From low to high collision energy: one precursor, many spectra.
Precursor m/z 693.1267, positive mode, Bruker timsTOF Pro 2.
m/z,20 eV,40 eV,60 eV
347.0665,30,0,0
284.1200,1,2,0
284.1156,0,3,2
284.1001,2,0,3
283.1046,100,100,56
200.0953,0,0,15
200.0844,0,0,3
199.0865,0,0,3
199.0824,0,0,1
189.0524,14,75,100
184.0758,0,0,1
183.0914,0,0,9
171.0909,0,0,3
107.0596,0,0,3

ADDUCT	[2M+H]+
FRAGMENTS	189.0524 C9H8F3O+
FORMULA	C14H13F3N2O3S
SMILES	Cc1cnc(S(=O)(=O)Cc2ccc(OCC(F)(F)F)cc2)nc1
